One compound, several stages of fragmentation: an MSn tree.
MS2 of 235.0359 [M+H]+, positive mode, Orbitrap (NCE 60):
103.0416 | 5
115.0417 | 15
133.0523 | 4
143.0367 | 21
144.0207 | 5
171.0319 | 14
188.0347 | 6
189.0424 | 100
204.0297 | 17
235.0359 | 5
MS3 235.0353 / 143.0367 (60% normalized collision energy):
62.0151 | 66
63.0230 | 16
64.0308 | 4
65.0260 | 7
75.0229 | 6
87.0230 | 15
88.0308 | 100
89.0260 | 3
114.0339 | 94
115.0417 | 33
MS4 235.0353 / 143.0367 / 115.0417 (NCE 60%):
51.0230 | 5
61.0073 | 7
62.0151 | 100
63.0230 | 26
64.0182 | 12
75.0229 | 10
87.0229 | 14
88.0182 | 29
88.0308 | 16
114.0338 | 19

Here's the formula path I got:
C10H7N2O5+, minus CH2NO4 gives C9H5NO+, minus CO gives C8H5N+
1. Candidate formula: C10H6N2O5
2. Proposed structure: c1([N+](=O)[O-])cccc2c(=O)c(C(=O)O)c[nH]c12
